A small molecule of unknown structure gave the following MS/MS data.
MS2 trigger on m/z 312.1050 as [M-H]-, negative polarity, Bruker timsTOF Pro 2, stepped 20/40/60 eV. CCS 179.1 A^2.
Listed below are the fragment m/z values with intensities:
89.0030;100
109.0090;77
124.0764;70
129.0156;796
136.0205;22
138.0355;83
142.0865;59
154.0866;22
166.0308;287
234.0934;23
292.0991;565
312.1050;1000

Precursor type [M-H]-; M(neutral) = 312.1050 + 1.0073 = 313.1123 Da.
Elemental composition C15H17F2NO4 (-0.9 ppm, RDBE 7), picked from 42 formulas within 10 ppm.
Reading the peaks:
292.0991 C15H15FNO4-, loss of hydrogen fluoride (FH)
166.0308 C8H5FNO2-, loss of C7H11FO2
138.0355 C7H5FNO-, loss of C8H11FO3
129.0156 C6H3F2O-, loss of C9H13NO3
89.0030 C6HO-, loss of C9H15F2NO3
For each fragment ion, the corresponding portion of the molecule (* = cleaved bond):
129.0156 *Oc1ccc(F)cc1F
The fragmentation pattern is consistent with C1CC(C(=O)O)CCC1NC(=O)COc1ccc(F)cc1F, formula C15H17F2NO4.
